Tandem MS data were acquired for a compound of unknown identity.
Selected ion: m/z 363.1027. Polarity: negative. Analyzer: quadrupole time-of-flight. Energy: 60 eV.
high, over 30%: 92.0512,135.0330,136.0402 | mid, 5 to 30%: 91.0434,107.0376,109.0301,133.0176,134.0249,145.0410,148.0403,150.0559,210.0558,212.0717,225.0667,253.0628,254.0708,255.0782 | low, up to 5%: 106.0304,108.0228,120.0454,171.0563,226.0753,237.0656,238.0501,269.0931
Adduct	[M-H]-
Neutral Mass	364.1093
Precursor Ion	C17H19N2O5S-
Fragments	150.0559 C8H8NO2-; 148.0403 C8H6NO2-; 145.0410 C8H5N2O-; 92.0512 C6H6N-; 91.0434 C6H5N-
Formula	C17H20N2O5S
Rdbe	9
Groups	amide; methoxy; aniline nitrogen; sulfonamide; benzene ring
Smiles	COc1ccc(CNC(=O)c2ccccc2NS(C)(=O)=O)cc1OC
